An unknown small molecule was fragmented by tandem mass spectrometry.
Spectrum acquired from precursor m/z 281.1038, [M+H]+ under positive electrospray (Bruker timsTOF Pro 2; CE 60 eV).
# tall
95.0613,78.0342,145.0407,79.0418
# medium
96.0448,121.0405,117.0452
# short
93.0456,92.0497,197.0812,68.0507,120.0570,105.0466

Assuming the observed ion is [M+H]+, M is 281.1038 - 1.0073 = 280.0965 Da.
10 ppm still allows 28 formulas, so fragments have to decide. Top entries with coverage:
C8H12N10S -0.7 ppm, 100%
C15H12N4O2 +1.8 ppm, 100%
C12H13FN4O3 -2.3 ppm, 100%
C10H13ClN8 +4.8 ppm, 100%
Explained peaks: C15H12N4O2 ties C8H12N10S. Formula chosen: C15H12N4O2 (+1.8 ppm, RDBE 12).
Explaining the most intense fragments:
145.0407 C8H5N2O+, loss of C7H8N2O
121.0405 C6H5N2O+, loss of C9H8N2O
95.0613 C5H7N2+, loss of C10H6N2O2
79.0418 C5H5N+, loss of C10H8N3O2
78.0342 C5H4N+, loss of C10H9N3O2
Structural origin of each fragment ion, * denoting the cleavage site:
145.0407 *c1onc(-c2ccncc2)c1*
121.0405 *C(=O)Nc1ccncc1
95.0613 *Nc1ccncc1
Conclusion: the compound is N(C(=O)c1c(-c2ccncc2)noc1C)c1ccncc1, formula C15H12N4O2.
